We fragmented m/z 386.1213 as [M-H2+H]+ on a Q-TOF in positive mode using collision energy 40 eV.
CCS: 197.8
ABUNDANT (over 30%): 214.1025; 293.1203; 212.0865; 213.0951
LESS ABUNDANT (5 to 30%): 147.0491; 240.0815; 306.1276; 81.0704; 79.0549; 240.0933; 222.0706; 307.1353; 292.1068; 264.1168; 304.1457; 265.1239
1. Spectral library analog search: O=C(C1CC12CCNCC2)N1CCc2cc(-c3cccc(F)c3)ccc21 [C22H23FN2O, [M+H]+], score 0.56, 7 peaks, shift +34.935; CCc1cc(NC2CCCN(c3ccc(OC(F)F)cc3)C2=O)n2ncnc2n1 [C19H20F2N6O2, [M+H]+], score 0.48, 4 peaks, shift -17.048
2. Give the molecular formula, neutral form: C21H22FNO3S
3. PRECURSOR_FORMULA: C21H21FNO3S+
4. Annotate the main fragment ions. 240.0815 C15H11FNO+, 214.1025 C14H13FN+, 212.0865 C14H11FN+
5. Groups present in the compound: amide, sulfone, benzene ring, aryl fluoride
6. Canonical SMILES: O=C(CC1CCCS(=O)(=O)C1)N1CCc2cc(-c3cccc(F)c3)ccc21
